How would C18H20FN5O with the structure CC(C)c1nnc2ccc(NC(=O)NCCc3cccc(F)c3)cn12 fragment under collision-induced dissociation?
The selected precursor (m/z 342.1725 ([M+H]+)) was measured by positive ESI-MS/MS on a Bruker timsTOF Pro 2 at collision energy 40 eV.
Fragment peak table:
peakList <- data.frame(mz = c(81.045, 106.040, 107.024, 108.056, 134.035, 177.113, 203.093),
  height = c(24, 81, 49, 98, 472, 29, 999),
  annotation = c(NA, NA, NA, NA, NA, "C9H13N4+", "C10H11N4O+"))
